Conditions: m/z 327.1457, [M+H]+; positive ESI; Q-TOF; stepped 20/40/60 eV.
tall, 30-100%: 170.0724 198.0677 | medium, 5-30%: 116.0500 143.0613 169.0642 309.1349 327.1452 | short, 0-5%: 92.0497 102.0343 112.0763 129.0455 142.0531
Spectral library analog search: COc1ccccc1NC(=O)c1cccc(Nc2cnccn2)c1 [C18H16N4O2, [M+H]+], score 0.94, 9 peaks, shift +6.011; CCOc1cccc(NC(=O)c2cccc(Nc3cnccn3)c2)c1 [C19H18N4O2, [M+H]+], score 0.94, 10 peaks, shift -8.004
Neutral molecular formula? C17H18N4O3
Ion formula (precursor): C17H19N4O3+
Assigned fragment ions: 198.0677 C11H8N3O+; 170.0724 C10H8N3+; 143.0613 C9H7N2+
Structure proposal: O=C(O)C1CCCN(C(=O)c2cccc(Nc3cnccn3)c2)C1
Identify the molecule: 1-{3-[(pyrazin-2-yl)amino]benzoyl}piperidine-3-carboxylic acid
